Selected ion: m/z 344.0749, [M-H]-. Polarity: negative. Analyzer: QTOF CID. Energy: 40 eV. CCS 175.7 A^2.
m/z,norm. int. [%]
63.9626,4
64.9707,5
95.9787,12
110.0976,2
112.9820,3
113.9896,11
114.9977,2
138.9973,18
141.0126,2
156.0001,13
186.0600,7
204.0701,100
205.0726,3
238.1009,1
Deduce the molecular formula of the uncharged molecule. C13H19N3O4S2
RDB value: 6
Please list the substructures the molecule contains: amide, sulfonamide, thiazole
Proposed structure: CC(=O)Nc1ncc(S(=O)(=O)NC2C3CCOC3C2(C)C)s1
